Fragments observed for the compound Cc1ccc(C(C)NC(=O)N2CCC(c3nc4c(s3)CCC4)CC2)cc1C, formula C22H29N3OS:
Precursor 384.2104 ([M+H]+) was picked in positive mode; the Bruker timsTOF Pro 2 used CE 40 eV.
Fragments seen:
235.091 100 C12H15N2OS+
133.102 92 C10H13+
192.085 13 C11H14NS+
209.111 9 C11H17N2S+
237.088 6
105.070 6 C8H9+
131.086 4 C10H11+
